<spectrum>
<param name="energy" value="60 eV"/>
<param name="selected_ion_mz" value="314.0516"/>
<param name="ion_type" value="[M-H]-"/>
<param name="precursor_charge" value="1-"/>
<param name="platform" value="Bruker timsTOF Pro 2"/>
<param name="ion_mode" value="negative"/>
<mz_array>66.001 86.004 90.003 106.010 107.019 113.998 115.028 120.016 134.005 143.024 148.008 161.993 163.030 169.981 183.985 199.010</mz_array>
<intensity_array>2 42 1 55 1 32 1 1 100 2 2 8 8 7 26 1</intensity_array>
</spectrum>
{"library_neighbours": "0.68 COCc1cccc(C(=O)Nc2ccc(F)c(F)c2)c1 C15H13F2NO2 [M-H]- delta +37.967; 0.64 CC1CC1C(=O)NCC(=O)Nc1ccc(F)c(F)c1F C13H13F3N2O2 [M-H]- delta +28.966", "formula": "C13H12ClF2N3O2", "fragments": "169.981 C7H2ClFNO-; 161.993 C6H3ClF2N-; 134.005 C7HFNO-; 106.010 C6HFN-", "smiles": "CC(CC#N)N(C)C(=O)C(=O)Nc1c(F)cc(Cl)cc1F", "name": "N'-(4-chloro-2,6-difluorophenyl)-N-(1-cyanopropan-2-yl)-N-methylethanediamide"}
